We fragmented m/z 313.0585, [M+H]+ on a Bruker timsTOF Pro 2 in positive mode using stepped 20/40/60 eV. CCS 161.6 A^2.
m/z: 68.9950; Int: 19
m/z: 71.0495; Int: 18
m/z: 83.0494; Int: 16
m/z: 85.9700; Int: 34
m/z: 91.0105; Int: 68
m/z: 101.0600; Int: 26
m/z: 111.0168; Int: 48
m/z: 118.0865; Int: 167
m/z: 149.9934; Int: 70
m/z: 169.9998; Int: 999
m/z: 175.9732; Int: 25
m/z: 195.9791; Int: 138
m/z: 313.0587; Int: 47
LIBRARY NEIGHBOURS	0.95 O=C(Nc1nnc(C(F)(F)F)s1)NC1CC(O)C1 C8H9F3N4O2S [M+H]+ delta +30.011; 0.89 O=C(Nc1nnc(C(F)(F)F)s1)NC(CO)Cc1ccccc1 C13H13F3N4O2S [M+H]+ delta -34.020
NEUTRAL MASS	312.0504
CANDIDATE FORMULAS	C10H15F2N2O3PS (+1.0 ppm), C9H11F3N4O3S (+2.7 ppm), C10H18FN2O2PS2 (-6.1 ppm); 81 CHNOPSFCl formulas within 10 ppm
FORMULA	C9H11F3N4O3S
SMILES	O=C(Nc1nnc(C(F)(F)F)s1)NC1(CO)CCOC1
